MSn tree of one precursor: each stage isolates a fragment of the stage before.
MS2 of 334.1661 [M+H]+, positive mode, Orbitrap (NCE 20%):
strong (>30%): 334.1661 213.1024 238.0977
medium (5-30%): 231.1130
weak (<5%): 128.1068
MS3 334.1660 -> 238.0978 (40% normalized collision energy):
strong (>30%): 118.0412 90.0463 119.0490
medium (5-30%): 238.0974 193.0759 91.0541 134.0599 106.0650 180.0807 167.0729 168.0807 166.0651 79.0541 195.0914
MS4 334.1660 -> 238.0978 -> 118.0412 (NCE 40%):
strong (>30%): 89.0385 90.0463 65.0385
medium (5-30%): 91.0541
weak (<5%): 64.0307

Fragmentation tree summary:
C19H20N5O+ -(C5H8N2)-> C14H12N3O+ -(C6H6N3)-> C8H6O+
- Formula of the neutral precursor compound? C19H19N5O
- Top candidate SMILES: Cc1cc(C)n(Cc2cccc(C(=O)NN=Cc3cccnc3)c2)n1
